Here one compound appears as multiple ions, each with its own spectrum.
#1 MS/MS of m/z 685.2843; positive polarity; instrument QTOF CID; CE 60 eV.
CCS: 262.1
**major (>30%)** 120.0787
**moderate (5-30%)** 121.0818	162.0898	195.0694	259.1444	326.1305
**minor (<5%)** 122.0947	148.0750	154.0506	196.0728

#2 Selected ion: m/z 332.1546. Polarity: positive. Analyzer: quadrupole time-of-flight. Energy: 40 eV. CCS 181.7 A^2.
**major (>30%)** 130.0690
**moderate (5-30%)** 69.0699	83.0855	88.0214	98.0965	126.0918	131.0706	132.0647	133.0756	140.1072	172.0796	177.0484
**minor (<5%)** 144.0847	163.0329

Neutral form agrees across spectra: 331.1475 from 685.2843 as [2M+Na]+; 331.1473 from 332.1546 as [M+H]+.
FORMULA: C16H21N5OS
FRAGMENTS: from the [2M+Na]+ precursor, 162.0898 C8H13NNaO+; 120.0787 C6H11NNa+
SMILES: Cc1cccc(-n2nnnc2SCC(=O)N2CCC(C)CC2)c1
